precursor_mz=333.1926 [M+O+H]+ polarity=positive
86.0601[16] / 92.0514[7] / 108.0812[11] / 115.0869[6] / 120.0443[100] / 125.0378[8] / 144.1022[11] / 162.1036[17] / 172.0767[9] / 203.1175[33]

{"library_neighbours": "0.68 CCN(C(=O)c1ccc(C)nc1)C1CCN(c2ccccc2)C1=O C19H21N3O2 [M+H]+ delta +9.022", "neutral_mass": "316.1899", "formula": "C17H24N4O2", "fragments": "203.1175 C12H15N2O+; 162.1036 C9H12N3+; 120.0443 C7H6NO+", "smiles": "Cc1ccncc1C(=O)N1CCC(N2CCCC2C(N)=O)CC1", "instrument": "Bruker timsTOF Pro 2", "collision_energy": "40 eV", "ccs": "185.2"}
